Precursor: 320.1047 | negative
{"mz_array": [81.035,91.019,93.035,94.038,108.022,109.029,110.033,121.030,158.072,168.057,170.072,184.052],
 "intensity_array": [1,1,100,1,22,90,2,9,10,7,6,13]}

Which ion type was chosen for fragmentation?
[M-H]-
Theoretical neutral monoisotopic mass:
321.1113
Composition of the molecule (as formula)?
C18H15N3O3
Fragment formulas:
109.029 C6H5O2-; 108.022 C4H2N3O-; 93.035 C6H5O-
Substructure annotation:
amide, benzene ring, pyrazole
Please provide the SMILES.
O=C(Nc1cc(-c2ccccc2)n[nH]1)C1COc2ccccc2O1
Which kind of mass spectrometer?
Bruker timsTOF Pro 2
Energy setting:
60 eV
Collision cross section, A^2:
181.1
